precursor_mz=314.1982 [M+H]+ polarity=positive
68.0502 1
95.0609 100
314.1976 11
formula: C17H23N5O
smiles: CCN1C(=O)CC(CNCc2ccnn2C)C1c1cccnc1
instrument: Bruker timsTOF Pro 2
collision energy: 20/40/60 eV combined
ccs: 173.1
